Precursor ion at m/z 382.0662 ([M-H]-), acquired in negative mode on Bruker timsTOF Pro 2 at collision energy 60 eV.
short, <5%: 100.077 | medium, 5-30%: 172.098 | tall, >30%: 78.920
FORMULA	C17H22BrNO4
SMILES	O=C(O)CCN(C(=O)CCc1ccccc1Br)C1CCOCC1
